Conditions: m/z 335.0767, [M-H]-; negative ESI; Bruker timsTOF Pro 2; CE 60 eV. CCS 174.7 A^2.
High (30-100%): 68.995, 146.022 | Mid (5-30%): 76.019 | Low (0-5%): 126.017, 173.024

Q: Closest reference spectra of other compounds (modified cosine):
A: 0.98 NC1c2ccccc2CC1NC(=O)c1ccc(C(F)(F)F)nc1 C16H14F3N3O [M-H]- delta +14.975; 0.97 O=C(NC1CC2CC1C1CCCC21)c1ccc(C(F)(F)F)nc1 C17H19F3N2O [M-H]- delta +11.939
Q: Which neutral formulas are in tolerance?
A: C15H11F3N4O2 (+1.7 ppm), C14H16ClF3N2O2 (-3.8 ppm), C10H9F5N8 (-9.1 ppm); 100 CHNOPSFCl formulas within 10 ppm
Q: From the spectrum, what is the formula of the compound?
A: C15H11F3N4O2
Q: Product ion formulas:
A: 146.022 C6H3F3N-; 76.019 C5H2N-; 68.995 CF3-
Q: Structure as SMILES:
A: Cn1nc(-c2ccco2)cc1NC(=O)c1ccc(C(F)(F)F)nc1
